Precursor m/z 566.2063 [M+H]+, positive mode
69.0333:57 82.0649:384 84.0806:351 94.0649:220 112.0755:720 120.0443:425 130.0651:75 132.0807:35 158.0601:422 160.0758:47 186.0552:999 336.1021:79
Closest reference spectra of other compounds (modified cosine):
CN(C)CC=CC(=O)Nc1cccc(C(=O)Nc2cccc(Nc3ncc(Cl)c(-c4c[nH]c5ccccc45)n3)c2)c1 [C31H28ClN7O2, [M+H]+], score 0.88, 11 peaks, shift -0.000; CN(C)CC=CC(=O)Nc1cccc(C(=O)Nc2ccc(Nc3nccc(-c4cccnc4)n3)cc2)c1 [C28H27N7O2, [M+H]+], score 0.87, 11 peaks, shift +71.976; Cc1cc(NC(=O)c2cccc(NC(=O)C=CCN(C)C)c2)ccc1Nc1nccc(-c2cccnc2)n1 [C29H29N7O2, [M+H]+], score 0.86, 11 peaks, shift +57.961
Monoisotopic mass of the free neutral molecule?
565.1993
Best-fit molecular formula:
C31H28ClN7O2
Determine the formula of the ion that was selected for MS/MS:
C31H29ClN7O2+
What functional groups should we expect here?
amide, tertiary amine, aniline nitrogen, benzene ring, indole, pyrimidine, aryl chloride
Inferred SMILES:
CN(C)CC=CC(=O)Nc1ccc(C(=O)Nc2cccc(Nc3ncc(Cl)c(-c4c[nH]c5ccccc45)n3)c2)cc1
Annotated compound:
THZ1
Which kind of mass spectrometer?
Orbitrap ID-X
CE:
60% (normalized)
